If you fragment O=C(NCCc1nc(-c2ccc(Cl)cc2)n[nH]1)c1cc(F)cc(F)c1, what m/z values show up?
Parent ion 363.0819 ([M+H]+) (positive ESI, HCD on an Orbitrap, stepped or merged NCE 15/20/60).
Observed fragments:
54.0338(5) = C3H4N+|69.0447(7)|111.0241(4)|118.0526(4)|125.0153(4) = C7H6Cl+|126.0105(2)|131.0304(11)|138.0106(18)|141.0147(63) = C7H3F2O+|141.0260(17)|153.0215(13)|206.0481(100) = C10H9ClN3+|345.0711(4) = C17H12ClF2N4+|363.0816(82) = C17H14ClF2N4O+
